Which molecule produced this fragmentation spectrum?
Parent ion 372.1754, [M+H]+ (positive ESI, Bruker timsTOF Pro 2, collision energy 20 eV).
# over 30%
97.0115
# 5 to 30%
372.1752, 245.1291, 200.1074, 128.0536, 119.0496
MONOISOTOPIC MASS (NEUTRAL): 371.1667. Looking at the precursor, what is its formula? C20H26N3O2S+. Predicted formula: C20H25N3O2S. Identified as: 3-methyl-1-[1-(4-methylbenzoyl)piperidin-4-yl]-3-[(thiophen-2-yl)methyl]urea. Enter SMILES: Cc1ccc(C(=O)N2CCC(NC(=O)N(C)Cc3cccs3)CC2)cc1.
